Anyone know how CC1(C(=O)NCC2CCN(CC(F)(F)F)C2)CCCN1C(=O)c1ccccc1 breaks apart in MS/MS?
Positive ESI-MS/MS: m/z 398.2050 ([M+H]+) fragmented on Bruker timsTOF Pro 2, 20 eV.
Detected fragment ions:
tall (>30%) at m/z 188.1079 216.1028 [C13H14NO2+] 398.2063 [C20H27F3N3O2+].
short (<5%) at m/z 105.0344 380.1959 [C20H25F3N3O+].
